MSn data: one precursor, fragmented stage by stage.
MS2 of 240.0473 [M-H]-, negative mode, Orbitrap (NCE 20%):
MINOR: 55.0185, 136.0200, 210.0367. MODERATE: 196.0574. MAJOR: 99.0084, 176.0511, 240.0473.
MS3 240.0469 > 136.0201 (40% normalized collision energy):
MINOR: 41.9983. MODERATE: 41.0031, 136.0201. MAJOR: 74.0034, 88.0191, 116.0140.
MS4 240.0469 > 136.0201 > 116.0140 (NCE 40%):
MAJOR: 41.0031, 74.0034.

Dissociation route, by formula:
C11H8F2NO3- -(C4H5FO2)-> C7H3FNO- -(FH)-> C7H2NO-
{"formula": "C11H9F2NO3", "name": "1-(2,6-difluorophenyl)-5-oxopyrrolidine-3-carboxylic acid", "smiles": "O=C(O)C1CC(=O)N(c2c(F)cccc2F)C1"}
